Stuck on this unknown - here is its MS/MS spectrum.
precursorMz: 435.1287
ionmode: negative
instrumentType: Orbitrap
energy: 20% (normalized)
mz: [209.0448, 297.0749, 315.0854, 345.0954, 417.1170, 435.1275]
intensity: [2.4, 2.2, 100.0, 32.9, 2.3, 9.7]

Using [M-H]-, the arithmetic 435.1287 + 1.0073 gives 436.1360 Da for M.
A 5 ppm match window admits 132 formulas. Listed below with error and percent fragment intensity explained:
C15H25N4O9P +0.1 ppm, 100%
C16H25ClN4O8 -0.3 ppm, 100%
C18H16N10O4 +0.9 ppm, 100%
C21H24O10 -2.2 ppm, 100%
Tie-break: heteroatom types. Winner C21H24O10 (-2.2 ppm, RDBE 10); runner-up C18H16N10O4 needs more element kinds.
Main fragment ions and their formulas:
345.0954 C18H17O7-, loss of C3H6O3
315.0854 C17H15O6-, loss of C4H8O4
Compound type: Phenylpropanoids and polyketides > Linear 1,3-diarylpropanoids > Chalcones and dihydrochalcones
Structure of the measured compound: Coatlin A, C21H24O10, O=C(c1ccc(O)c(C2OC(CO)C(O)C(O)C2O)c1O)C(O)Cc1ccc(O)cc1.
